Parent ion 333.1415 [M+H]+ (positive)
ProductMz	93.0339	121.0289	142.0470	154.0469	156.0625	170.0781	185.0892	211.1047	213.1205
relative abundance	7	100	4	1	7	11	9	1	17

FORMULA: C18H18F2N2O2
PRECURSOR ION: C18H19F2N2O2+
FRAGMENTS: 213.1205 C11H15F2N2+, 185.0892 C9H11F2N2+, 170.0781 C9H10F2N+, 156.0625 C8H8F2N+, 142.0470 C7H6F2N+, 121.0289 C7H5O2+, 93.0339 C6H5O+
SMILES: O=C(c1ccccc1O)N1CCCN(c2ccc(F)c(F)c2)CC1
INSTRUMENT: Bruker timsTOF Pro 2
COLLISION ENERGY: 40 eV
CCS: 172.8
